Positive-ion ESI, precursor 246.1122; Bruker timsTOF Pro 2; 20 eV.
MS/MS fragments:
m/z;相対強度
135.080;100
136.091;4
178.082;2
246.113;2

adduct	[M+H-H2O]+
candidate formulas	C14H17NO4 (-1.0 ppm), C7H17N7O2S (-3.6 ppm), C5H16F3N7S (+5.7 ppm), C12H22FNS2 (-8.7 ppm); 15 CHNOPSFCl formulas within 10 ppm
formula	C14H17NO4
precursor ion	C14H16NO3+
smiles	COc1ccc(CCNC(=O)C2CC2C(=O)O)cc1
name	2-{[2-(4-methoxyphenyl)ethyl]carbamoyl}cyclopropane-1-carboxylic acid
